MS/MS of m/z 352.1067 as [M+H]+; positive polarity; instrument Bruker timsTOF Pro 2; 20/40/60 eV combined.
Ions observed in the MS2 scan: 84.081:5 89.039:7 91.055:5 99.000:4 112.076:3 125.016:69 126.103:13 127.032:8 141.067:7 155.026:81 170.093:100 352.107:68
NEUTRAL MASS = 351.0986
FRAGMENTS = 170.093 C7H12N3O2+; 155.026 C8H8ClO+; 141.067 C6H9N2O2+; 127.032 C7H8Cl+; 126.103 C6H12N3+; 125.016 C7H6Cl+; 91.055 C7H7+; 89.039 C7H5+
DIAGNOSTIC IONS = 125.016 = chlorobenzyl, 91.055 = benzyl/tropylium, 84.081 = tetrahydropyridinium (piperidine type)
FORMULA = C16H18ClN3O4
GROUPS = amide, methoxy, benzene ring, piperidine, aryl chloride
SMILES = COc1ccc(Cl)cc1CC(=O)N1CCCC(c2n[nH]c(=O)o2)C1
